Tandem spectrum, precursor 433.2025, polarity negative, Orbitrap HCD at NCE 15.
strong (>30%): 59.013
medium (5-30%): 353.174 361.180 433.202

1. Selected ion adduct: [M-H]-
2. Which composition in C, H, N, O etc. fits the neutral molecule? C24H31FO6
3. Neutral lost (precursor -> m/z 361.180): FH5O3
4. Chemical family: Lipids and lipid-like molecules > Steroids and steroid derivatives > Pregnane steroids
5. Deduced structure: CC(=O)OCC(=O)C1(O)C(C)CC2C3CCC4=CC(=O)C=CC4(C)C3(F)C(O)CC21C
6. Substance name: Dexamethasone acetate
